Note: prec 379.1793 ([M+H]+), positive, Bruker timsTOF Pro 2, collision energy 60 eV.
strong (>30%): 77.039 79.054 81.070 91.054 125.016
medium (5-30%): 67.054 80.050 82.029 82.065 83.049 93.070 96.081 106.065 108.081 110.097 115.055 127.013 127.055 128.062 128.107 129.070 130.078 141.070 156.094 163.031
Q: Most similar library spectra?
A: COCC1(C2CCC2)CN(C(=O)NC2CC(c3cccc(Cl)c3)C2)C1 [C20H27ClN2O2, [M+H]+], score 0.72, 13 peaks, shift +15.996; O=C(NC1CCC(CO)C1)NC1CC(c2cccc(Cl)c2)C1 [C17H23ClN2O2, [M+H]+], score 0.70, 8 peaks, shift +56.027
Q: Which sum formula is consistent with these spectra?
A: C20H27ClN2O3
Q: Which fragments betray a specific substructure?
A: 125.016 = chlorobenzyl; 77.039 = phenyl
Q: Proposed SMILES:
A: C1CC(C2CN(C(=O)NCC3(c4cccc(Cl)c4)CCOCC3)C2)CO1
Q: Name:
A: N-{[4-(3-chlorophenyl)oxan-4-yl]methyl}-3-(oxolan-3-yl)azetidine-1-carboxamide
